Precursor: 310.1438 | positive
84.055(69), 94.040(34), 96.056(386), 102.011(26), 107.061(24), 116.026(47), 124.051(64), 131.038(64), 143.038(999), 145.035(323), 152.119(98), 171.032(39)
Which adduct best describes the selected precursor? [M+H]+
Mass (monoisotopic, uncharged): 309.1356
Candidate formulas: C14H20ClN5O (+2.9 ppm), C14H22F3NOS (-2.9 ppm), C11H20FN3O6 (+9.4 ppm); 32 CHNOPSFCl formulas within 10 ppm
Formula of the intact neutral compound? C14H20ClN5O
Structure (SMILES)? CCCCn1nccc1NC(=O)Cn1nc(C)c(Cl)c1C
Which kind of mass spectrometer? Bruker timsTOF Pro 2
Which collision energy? 40 eV
Collision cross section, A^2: 173.1
